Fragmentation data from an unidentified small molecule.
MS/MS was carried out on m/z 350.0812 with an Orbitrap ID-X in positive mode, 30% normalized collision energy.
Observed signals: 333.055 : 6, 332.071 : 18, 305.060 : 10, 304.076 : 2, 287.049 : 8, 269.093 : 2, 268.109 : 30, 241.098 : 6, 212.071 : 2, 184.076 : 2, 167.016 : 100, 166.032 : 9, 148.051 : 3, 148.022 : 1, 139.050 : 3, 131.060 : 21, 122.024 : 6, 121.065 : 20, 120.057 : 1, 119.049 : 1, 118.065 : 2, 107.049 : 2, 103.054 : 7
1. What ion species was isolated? [M+H]+
2. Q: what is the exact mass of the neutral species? 349.0732
3. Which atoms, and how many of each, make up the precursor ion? C15H16N3O5S+
4. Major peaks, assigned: 332.071 C15H14N3O4S+, 167.016 C8H7O2S+, 131.060 C8H7N2+
5. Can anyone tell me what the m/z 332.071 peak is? C15H14N3O4S+
6. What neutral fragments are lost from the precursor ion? H2O (water) to 332.071
7. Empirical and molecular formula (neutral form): C15H15N3O5S
8. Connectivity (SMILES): NS(=O)(=O)c1ccc(CCNC(=O)c2ccnc(C(=O)O)c2)cc1
